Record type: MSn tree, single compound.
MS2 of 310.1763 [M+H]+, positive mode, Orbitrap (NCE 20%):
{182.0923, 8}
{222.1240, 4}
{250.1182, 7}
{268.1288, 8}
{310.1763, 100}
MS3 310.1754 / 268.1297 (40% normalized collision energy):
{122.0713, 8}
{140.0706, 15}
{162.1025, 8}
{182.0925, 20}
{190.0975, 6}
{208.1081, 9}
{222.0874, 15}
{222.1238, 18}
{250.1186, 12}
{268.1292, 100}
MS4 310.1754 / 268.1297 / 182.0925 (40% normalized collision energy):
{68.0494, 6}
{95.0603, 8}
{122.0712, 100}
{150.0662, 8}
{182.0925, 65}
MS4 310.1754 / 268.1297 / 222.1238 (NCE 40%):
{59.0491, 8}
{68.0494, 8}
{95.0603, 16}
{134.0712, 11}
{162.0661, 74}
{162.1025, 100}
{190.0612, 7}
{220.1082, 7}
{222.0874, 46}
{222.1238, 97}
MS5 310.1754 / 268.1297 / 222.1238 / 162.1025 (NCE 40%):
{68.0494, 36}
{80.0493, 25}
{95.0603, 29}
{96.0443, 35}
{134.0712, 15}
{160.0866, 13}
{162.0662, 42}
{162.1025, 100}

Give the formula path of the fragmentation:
C15H24N3O4+, minus C3H6 gives C12H18N3O4+, minus C4H6O2 gives C8H12N3O2+
C15H24N3O4+, minus C3H6 gives C12H18N3O4+, minus CH2O2 gives C11H16N3O2+, minus C2H4O2 gives C9H12N3+
What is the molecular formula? C15H23N3O4
Give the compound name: methyl 3-[3-(propan-2-yloxy)oxolan-3-yl]-5H,6H,7H,8H-[1,2,4]triazolo[4,3-a]pyridine-7-carboxylate
Structure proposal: COC(=O)C1CCn2c(nnc2C2(OC(C)C)CCOC2)C1
